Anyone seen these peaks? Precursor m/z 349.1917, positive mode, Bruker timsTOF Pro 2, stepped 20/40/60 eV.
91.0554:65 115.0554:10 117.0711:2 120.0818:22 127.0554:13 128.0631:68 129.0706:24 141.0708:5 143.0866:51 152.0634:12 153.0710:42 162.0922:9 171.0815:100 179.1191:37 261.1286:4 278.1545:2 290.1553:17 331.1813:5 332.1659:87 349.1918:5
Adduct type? [M+H]+. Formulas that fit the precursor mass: C22H24N2O2 (+1.9 ppm), C11H27ClF2N6O2 (-2.3 ppm), C16H29ClN2O4 (+8.2 ppm); 41 CHNOPSFCl formulas within 10 ppm. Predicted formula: C22H24N2O2. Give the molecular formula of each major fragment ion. 332.1659 C22H22NO2+; 179.1191 C10H15N2O+; 171.0815 C12H11O+; 153.0710 C12H9+; 143.0866 C11H11+; 129.0706 C10H9+; 128.0631 C10H8+; 91.0554 C7H7+. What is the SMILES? NC(=O)CCN(Cc1ccccc1)C(=O)C1CC12CCc1ccccc12. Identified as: 3-(N-benzyl-1-{2',3'-dihydrospiro[cyclopropane-1,1'-inden]-3-yl}formamido)propanamide.
